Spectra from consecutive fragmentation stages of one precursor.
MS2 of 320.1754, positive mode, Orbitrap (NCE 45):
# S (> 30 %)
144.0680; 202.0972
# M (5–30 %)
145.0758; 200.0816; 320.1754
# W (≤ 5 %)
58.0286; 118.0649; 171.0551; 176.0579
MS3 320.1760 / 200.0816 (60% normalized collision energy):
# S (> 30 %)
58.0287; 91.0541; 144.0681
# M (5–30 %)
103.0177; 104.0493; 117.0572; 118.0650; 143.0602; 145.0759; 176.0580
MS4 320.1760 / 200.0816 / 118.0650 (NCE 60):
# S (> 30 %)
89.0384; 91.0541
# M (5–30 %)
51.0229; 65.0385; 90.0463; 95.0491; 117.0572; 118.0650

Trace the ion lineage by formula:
C20H22N3O+, minus C9H12 gives C11H10N3O+, minus C3H2N2O gives C8H8N+
adduct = [M+H]+
formula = C20H21N3O
smiles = Cc1ccc(C(C)N(C)C(=O)c2ccc(-n3ccnc3)cc2)cc1
